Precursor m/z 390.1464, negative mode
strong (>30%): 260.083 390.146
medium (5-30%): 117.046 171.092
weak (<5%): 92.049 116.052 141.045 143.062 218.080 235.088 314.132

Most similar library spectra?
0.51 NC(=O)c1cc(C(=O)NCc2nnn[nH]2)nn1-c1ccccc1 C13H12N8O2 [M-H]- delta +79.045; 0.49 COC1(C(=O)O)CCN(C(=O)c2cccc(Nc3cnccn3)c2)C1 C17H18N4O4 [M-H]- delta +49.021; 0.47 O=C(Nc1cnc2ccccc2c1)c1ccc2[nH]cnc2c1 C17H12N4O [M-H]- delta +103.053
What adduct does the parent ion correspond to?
[M-H]-
What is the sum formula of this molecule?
C22H21N3O4
Any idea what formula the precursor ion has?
C22H20N3O4-
Assign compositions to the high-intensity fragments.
314.132 C20H16N3O-; 260.083 C16H10N3O-; 235.088 C15H11N2O-; 143.062 C9H7N2-; 141.045 C9H5N2-
Key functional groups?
carboxylic acid; amide; methoxy; benzene ring; pyrrolidine; pyrazole
Can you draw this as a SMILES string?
COc1ccccc1-c1nn(-c2ccccc2)cc1C(=O)N1CCC(C(=O)O)C1
MS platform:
Bruker timsTOF Pro 2
CE:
20/40/60 eV combined
Collision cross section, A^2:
206.3
